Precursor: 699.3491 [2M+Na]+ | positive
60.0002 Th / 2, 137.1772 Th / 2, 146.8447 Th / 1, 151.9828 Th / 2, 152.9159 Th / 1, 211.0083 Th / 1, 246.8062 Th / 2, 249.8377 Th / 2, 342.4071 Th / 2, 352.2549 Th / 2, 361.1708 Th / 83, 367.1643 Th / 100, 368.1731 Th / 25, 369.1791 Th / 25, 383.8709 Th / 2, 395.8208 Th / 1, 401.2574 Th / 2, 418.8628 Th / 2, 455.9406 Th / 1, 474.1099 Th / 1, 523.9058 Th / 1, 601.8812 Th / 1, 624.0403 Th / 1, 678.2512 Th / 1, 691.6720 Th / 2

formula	C18H24F2N2O2
smiles	COC1CNC(C(=O)NCC2(c3c(F)cccc3F)CCCC2)C1
name	(2R,4S)-N-{[1-(2,6-difluorophenyl)cyclopentyl]methyl}-4-methoxypyrrolidine-2-carboxamide
instrument	Bruker timsTOF Pro 2
collision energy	stepped 20/40/60 eV
ccs	260.3
